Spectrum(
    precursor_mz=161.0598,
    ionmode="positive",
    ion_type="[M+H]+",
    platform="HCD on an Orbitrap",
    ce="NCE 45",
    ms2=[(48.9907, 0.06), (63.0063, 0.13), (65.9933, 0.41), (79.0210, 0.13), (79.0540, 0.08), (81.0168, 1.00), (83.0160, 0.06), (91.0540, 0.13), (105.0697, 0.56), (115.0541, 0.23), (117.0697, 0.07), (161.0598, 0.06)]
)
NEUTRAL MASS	160.0524
PRECURSOR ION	C10H9O2+
FORMULA	C10H8O2
RDBE	7
GROUPS	benzene ring
SMILES	Cc1ccc2oc(=O)ccc2c1
NAME	6-Methylcoumarin
